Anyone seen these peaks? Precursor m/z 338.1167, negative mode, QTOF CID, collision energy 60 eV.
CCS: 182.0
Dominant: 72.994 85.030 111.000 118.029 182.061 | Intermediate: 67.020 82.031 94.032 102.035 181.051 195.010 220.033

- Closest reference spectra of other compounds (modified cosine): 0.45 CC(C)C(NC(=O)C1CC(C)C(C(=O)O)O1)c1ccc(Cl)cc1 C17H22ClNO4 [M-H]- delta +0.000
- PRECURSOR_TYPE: [M-H]-
- Candidate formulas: C17H22ClNO4 (+0.7 ppm), C21H16F3N (+1.5 ppm), C18H17F4NO (-1.9 ppm), C13H23F2N3OS2 (-3.2 ppm), C11H23ClN5O3P (+3.8 ppm); 60 CHNOPSFCl formulas within 10 ppm
- Based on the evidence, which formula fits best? C17H22ClNO4
- What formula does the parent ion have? C17H21ClNO4-
- Major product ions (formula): 111.000 C6H4Cl-; 85.030 C4H5O2-; 72.994 C2HO3-
- Putative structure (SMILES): CCC(C)C(NC(=O)C1CCC(C(=O)O)O1)c1ccc(Cl)cc1
